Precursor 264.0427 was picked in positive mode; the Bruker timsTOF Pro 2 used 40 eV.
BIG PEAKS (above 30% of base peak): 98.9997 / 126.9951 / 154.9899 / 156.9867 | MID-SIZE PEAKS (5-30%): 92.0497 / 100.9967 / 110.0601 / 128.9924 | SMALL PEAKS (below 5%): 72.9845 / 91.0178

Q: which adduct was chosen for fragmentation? [M+H]+. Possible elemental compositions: C13H10ClNO3 (+1.9 ppm), C8H10ClF4NO2 (+6.9 ppm), C6H12F3N3OS2 (-7.5 ppm); 34 CHNOPSFCl formulas within 10 ppm. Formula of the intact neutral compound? C13H10ClNO3. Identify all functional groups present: ester; phenol; benzene ring; pyridine; aryl chloride. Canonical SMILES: O=C(OCc1ccccn1)c1ccc(O)c(Cl)c1. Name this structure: (pyridin-2-yl)methyl 3-chloro-4-hydroxybenzoate.
